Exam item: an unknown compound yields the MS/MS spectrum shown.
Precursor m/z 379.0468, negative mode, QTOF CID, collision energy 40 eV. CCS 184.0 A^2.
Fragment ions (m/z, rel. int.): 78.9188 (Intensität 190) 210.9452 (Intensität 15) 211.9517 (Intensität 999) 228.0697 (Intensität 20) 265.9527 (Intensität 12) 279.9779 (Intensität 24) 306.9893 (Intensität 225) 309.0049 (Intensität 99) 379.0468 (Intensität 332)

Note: [M-H]- assumed; M = 379.0468 + 1.0073 = 380.0541 Da.
Elemental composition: C17H18BrFN2O2, +1.3 ppm, RDBE 9.
MS2 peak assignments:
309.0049 C13H11BrFN2O-, loss of C4H6O
306.9893 C13H9BrFN2O-, loss of C4H8O
211.9517 C8H4BrFN-, loss of C9H13NO2
78.9188 Br-, loss of C17H17FN2O2; bromide
The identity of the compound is c1c(Br)cc2[nH]c(C(=O)NC3C4CCOC4C3(C)C)cc2c1F, formula C17H18BrFN2O2.
